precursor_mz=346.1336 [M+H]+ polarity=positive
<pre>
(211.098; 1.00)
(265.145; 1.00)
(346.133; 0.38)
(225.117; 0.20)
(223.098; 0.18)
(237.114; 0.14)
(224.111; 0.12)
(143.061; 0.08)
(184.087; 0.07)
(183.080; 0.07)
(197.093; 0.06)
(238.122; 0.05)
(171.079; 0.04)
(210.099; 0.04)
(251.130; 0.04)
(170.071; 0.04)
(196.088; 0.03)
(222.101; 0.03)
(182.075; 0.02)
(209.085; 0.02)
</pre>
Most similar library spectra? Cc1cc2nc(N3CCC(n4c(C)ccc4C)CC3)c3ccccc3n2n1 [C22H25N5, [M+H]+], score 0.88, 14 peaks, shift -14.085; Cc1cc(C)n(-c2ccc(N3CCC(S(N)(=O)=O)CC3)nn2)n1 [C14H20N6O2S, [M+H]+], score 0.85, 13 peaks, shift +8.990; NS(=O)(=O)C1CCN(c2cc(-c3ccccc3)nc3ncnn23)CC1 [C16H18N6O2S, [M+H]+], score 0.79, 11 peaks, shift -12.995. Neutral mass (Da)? 345.1259. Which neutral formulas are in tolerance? C16H19N5O2S (+1.1 ppm), C15H23NO6S (+5.0 ppm), C18H17F2N3O2 (-7.4 ppm), C16H24FNO2S2 (+8.9 ppm); 64 CHNOPSFCl formulas within 10 ppm. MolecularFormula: C16H19N5O2S. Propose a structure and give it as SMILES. n1c(N2CCC(S(N)(=O)=O)CC2)c2ccccc2n2nc(C)cc12. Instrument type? Bruker timsTOF Pro 2. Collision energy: 40 eV. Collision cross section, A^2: 178.2.
